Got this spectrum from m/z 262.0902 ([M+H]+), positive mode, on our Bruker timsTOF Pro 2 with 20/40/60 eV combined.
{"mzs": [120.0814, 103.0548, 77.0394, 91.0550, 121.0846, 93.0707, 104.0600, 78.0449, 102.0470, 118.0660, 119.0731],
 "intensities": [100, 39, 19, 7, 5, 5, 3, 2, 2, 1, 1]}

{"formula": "C14H15NO2S", "name": "2-(benzenesulfonyl)-2-phenylethan-1-amine", "smiles": "NCC(c1ccccc1)S(=O)(=O)c1ccccc1"}
